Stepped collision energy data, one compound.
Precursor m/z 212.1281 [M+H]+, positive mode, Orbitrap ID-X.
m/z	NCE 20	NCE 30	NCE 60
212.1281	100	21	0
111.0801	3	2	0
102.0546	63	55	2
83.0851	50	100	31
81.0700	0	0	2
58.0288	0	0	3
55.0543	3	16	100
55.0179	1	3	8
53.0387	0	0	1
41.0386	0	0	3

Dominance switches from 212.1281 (C11H18NO3+) to 55.0543 (C4H7+) across the collision energy range.
formula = C11H17NO3
smiles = O=C(O)C1CN(C(=O)C2CCCCC2)C1
